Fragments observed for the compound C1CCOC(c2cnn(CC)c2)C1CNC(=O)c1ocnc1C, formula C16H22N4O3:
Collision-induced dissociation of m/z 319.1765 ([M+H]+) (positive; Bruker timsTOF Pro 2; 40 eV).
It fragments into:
strong (>30%): 109.077 110.024 149.108 181.135
medium (5-30%): 94.066 97.065 121.077 193.135
